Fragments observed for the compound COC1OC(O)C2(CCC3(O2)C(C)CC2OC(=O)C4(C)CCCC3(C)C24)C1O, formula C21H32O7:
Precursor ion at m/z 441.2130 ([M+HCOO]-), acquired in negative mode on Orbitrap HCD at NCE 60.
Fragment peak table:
strong (>30%): 44.9979 [CHO2-] 71.0135 [C3H3O2-] 109.0293 [C6H5O2-]
medium (5-30%): 81.0343 [C5H5O-] 99.0448 [C5H7O2-] 141.0556 [C7H9O3-]
weak (<5%): 65.0394 [C5H5-] 83.0501 [C5H7O-] 85.0292 [C4H5O2-] 127.0398 [C6H7O3-]
